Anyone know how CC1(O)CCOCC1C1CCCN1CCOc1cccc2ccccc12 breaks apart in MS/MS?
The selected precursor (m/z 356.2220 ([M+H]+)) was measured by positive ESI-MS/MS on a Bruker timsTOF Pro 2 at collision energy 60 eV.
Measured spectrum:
70.066 17
82.066 30
96.081 100
97.089 56
128.062 27
143.086 17
153.070 15
171.081 26
